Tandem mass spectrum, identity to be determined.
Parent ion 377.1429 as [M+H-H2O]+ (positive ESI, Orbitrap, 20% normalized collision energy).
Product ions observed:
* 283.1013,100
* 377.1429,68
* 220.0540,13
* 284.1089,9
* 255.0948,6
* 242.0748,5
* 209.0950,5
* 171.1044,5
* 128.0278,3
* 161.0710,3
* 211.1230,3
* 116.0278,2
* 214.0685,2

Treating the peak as [M+H-H2O]+ leaves a neutral of 377.1429 + 17.0033 = 394.1462 Da.
Of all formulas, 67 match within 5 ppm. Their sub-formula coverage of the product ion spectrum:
C21H22N4O2S -0.4 ppm, 100%
C11H20F2N10O2S +0.6 ppm, 100%
C12H24FN8O2PS -0.7 ppm, 100%
Rather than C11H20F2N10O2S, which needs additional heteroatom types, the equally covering C21H22N4O2S is selected (-0.4 ppm, RDBE 13).
So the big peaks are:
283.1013 C15H15N4S+, loss of C6H6O
242.0748 C13H12N3S+, loss of C8H9NO
220.0540 C10H10N3OS+, loss of C11H11N
The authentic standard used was 2-{[4-amino-5-(phenoxymethyl)-4H-1,2,4-triazol-3-yl]sulfanyl}-1-(5,6,7,8-tetrahydro-2-naphthalenyl)ethanone, C21H22N4O2S, SMILES Nn1c(COc2ccccc2)nnc1SCC(=O)c1ccc2c(c1)CCCC2.
